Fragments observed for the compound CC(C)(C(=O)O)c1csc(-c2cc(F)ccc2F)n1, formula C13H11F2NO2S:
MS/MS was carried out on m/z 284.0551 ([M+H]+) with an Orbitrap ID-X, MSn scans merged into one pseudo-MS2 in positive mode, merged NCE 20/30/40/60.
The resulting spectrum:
238.0495 | 100.0
65.0385 | 38.0
58.9950 | 12.9
99.0263 | 10.8
55.0542 | 7.4
284.0552 | 6.7
70.9949 | 6.4
97.0106 | 6.1
